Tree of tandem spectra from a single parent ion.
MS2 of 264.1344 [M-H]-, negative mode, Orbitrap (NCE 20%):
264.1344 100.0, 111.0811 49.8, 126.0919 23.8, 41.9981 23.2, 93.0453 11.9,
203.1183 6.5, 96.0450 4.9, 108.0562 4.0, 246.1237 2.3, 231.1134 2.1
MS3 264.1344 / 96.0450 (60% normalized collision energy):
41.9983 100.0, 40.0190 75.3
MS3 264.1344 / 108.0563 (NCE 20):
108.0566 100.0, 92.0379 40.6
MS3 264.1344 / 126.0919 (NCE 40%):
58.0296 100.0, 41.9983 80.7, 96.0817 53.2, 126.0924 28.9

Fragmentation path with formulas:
C13H18N3O3-, minus C8H12N2O2 gives C5H6NO-
C13H18N3O3-, minus C6H6N2O2 gives C7H12NO-
1. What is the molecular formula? C13H19N3O3
2. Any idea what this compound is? pyroxamide
3. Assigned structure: O=C(CCCCCCC(=O)Nc1cccnc1)NO
